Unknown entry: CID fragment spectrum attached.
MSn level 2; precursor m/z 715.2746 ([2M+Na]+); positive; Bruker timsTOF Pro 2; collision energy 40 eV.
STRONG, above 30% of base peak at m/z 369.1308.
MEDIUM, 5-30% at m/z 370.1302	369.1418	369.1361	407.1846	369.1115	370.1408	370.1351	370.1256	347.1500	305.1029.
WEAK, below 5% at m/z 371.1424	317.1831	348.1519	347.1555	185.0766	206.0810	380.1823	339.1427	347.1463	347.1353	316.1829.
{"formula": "C20H18N4O2", "smiles": "CC(C)N(Cc1ccc(C#N)cc1)C(=O)c1n[nH]c2ccccc2c1=O", "name": "N-[(4-cyanophenyl)methyl]-4-oxo-N-(propan-2-yl)-1,4-dihydrocinnoline-3-carboxamide"}
